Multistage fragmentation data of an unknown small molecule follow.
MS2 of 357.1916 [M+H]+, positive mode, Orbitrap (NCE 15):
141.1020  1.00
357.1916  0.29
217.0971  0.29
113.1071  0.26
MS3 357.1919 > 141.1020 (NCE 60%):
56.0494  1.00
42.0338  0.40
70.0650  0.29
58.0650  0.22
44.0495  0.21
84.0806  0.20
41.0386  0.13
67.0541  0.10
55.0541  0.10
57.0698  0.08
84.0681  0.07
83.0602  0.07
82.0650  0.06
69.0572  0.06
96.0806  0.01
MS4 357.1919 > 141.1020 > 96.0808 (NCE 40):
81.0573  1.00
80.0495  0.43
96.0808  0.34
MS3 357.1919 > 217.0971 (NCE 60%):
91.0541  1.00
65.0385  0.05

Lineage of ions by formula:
C19H25N4O3+ -(C12H12N2O2)-> C7H13N2O+ -(CH3NO)-> C6H10N+
C19H25N4O3+ -(C7H12N2O)-> C12H13N2O2+
Give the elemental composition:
C19H24N4O3
Best-matching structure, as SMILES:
O=C(NC1CCN(Cc2ccccc2)C1=O)N1CCN(C2CC2)C(=O)C1
